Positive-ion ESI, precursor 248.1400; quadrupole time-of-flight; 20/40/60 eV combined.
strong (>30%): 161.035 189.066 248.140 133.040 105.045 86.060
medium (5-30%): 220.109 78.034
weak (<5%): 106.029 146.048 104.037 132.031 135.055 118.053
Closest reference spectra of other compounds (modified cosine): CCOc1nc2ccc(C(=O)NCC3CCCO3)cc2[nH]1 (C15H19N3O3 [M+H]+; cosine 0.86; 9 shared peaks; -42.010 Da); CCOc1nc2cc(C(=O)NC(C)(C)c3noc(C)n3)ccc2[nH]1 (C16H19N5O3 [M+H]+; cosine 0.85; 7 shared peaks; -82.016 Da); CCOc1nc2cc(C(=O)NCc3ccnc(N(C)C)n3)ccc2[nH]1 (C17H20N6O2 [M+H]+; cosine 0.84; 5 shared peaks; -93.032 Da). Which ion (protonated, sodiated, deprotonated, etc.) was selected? [M+H]+. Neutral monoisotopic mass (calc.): 247.1321. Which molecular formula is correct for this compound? C13H17N3O2. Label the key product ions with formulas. 189.066 C10H9N2O2+, 161.035 C8H5N2O2+, 133.040 C7H5N2O+. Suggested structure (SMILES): CCOc1nc2cc(C(=O)N(C)CC)ccc2[nH]1. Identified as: 2-ethoxy-N-ethyl-N-methyl-1H-1,3-benzodiazole-5-carboxamide.
